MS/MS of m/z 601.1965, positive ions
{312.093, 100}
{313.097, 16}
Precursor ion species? [2M+Na]+
What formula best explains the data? C12H14F3N3O2
Instrument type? Bruker timsTOF Pro 2
Collision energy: stepped 20/40/60 eV
CCS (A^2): 211.9
